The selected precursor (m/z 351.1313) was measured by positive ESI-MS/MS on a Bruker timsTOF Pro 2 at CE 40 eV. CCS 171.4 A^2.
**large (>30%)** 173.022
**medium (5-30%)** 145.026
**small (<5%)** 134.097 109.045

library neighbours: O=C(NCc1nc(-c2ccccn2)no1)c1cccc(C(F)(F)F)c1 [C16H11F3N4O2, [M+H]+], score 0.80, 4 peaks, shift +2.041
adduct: [M+H]+
formula: C18H17F3N2O2
precursor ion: C18H18F3N2O2+
fragments: 173.022 C8H4F3O+; 145.026 C7H4F3+; 134.097 C9H12N+
rdbe: 10
groups: amide, benzene ring, trifluoromethyl
smiles: CN(C)C(=O)C(NC(=O)c1ccccc1C(F)(F)F)c1ccccc1
